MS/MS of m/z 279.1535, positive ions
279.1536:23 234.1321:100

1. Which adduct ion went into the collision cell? [M+H]+
2. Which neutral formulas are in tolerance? C13H27O2PS (-2.6 ppm), C15H22N2OS (+3.4 ppm), C7H18F4N6O (-5.7 ppm), C17H20F2O (-7.2 ppm), C12H26N2OS2 (-8.7 ppm); 18 CHNOPSFCl formulas within 10 ppm
3. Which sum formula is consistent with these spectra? C15H22N2OS
4. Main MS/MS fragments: 234.1321 C14H20NS+
5. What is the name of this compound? 2-{3-[(phenylsulfanyl)methyl]pyrrolidin-1-yl}butanamide
6. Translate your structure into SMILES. C1CC(CSc2ccccc2)CN1C(CC)C(N)=O
7. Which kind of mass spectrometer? Bruker timsTOF Pro 2
8. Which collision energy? 20 eV
9. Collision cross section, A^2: 164.5
